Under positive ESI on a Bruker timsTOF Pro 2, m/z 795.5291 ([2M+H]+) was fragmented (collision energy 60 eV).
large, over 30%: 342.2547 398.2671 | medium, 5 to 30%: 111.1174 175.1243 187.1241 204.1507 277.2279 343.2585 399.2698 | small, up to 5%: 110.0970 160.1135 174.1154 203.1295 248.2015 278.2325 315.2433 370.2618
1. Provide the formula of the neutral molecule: C21H31N7O
2. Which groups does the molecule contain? amide, pyrrolidine
3. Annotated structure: CC1(C(=O)NCC23CCCC2CN(c2ccc4nnnn4n2)C3)CCCCCC1
